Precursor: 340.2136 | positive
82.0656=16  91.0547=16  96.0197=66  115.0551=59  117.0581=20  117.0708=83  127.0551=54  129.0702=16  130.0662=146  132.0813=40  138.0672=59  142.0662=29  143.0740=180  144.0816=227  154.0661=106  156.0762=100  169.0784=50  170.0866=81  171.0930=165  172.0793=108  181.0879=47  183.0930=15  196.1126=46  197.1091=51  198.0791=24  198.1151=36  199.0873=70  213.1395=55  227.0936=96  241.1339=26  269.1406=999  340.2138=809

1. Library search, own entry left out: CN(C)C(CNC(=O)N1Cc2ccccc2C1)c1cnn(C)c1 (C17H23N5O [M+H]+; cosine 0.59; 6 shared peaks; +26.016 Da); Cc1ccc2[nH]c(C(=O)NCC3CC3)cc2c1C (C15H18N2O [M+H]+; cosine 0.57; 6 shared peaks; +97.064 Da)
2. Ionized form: [M+H]+
3. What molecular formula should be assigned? C19H25N5O
4. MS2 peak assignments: 269.1406 C15H17N4O+, 171.0930 C11H11N2+, 144.0816 C10H10N+, 143.0740 C10H9N+, 130.0662 C9H8N+
5. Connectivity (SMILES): n1(C(C)C)cc(C(=O)N2CCc3c(CN4CCCC4)cccc32)nn1
6. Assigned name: 1-[1-(propan-2-yl)-1H-1,2,3-triazole-4-carbonyl]-4-[(pyrrolidin-1-yl)methyl]-2,3-dihydro-1H-indole
7. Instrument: Bruker timsTOF Pro 2
8. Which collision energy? stepped 20/40/60 eV
9. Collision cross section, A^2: 194.3
